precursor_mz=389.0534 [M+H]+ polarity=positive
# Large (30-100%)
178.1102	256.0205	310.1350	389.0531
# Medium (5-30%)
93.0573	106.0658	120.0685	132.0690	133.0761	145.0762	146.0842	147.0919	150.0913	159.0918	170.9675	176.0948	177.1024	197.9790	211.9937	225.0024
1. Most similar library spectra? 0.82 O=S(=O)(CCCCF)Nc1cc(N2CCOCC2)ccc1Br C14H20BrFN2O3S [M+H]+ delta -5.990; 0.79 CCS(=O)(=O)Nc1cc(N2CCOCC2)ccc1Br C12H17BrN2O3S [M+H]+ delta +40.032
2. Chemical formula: C15H21BrN2O3S
3. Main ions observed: 310.1350 C15H22N2O3S+; 256.0205 C10H13BrN2O+; 178.1102 C10H14N2O+
4. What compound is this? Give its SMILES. C=CCCCS(=O)(=O)Nc1cc(N2CCOCC2)ccc1Br
5. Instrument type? Bruker timsTOF Pro 2
6. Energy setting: 20/40/60 eV combined
7. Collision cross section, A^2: 185.2
